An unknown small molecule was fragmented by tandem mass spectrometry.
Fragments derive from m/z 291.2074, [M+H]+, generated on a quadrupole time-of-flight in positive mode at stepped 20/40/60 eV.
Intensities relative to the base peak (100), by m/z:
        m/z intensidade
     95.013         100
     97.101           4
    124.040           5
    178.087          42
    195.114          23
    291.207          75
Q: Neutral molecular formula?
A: C17H26N2O2
Q: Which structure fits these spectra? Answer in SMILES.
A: O=C(c1ccoc1)N1CCC(NC2CCCCCC2)CC1
